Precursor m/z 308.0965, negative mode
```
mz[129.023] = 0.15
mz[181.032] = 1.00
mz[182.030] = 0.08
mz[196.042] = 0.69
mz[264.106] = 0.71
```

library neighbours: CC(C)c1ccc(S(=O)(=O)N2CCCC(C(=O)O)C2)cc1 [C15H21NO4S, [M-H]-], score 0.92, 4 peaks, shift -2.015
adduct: [M-H]-
candidate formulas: C9H18F3NO7 (+0.8 ppm), C15H19NO4S (+1.0 ppm), C10H14F3N5O3 (-3.6 ppm), C12H18ClF2N3O2 (-5.8 ppm); 43 CHNOPSFCl formulas within 10 ppm
formula: C15H19NO4S
neutral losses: CO2 (carbon dioxide) to 264.106
groups: carboxylic acid, sulfonamide, benzene ring, piperidine
smiles: O=C(O)C1CCCN(S(=O)(=O)c2ccc3c(c2)CCC3)C1
instrument: Bruker timsTOF Pro 2
collision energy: 40 eV
ccs: 176.9
